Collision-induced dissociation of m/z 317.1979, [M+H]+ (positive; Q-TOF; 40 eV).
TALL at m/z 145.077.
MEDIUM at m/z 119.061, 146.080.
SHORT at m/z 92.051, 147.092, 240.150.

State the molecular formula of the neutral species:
C17H24N4O2
Annotated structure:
CNC(=O)CC1(O)CCCN(Cc2cn3cccc(C)c3n2)C1
Compound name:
2-[3-hydroxy-1-({8-methylimidazo[1,2-a]pyridin-2-yl}methyl)piperidin-3-yl]-N-methylacetamide
